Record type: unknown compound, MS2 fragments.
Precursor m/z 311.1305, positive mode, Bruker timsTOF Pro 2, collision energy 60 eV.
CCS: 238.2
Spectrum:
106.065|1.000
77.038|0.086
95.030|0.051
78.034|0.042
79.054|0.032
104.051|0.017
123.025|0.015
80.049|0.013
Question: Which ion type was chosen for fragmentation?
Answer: [M+H]+
Question: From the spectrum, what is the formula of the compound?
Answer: C17H15FN4O
Question: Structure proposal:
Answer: O=C(Nc1ccn(CCc2ccncc2)n1)c1ccc(F)cc1
